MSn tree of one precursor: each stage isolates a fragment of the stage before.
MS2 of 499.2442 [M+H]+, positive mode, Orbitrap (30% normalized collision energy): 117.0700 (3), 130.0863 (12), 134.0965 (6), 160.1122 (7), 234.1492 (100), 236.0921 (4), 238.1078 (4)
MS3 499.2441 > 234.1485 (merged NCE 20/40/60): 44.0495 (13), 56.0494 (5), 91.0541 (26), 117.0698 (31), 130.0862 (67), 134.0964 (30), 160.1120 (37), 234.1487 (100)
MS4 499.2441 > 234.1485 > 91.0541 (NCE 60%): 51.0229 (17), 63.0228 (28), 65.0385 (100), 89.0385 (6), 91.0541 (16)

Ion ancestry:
C27H35N2O7+ -(C13H15NO5)-> C14H20NO2+ -(C7H13NO2)-> C7H7+
Question: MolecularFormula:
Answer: C27H34N2O7
Question: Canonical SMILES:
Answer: c12cc(OC)c(OC)cc1CC(C(=O)O)N(C(=O)C(C)NC(CCc1ccccc1)C(=O)OCC)C2
Question: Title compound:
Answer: Moexipril
